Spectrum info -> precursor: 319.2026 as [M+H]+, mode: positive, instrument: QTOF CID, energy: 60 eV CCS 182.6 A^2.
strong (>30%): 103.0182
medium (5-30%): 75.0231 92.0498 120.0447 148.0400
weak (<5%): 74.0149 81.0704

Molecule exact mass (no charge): 318.1943. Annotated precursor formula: C18H27N2O3+. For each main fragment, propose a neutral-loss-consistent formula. 148.0400 C8H6NO2+; 103.0182 C7H3O+; 75.0231 C6H3+. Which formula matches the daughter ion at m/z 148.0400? C8H6NO2+. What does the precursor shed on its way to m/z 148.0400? C10H21NO. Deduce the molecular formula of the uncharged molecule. C18H26N2O3. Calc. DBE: 7. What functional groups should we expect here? amide, benzene ring. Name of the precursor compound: N1-(3-ethoxy-2,2-diethylcyclobutyl)benzene-1,4-dicarboxamide. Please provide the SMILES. CCOC1CC(NC(=O)c2ccc(C(N)=O)cc2)C1(CC)CC.
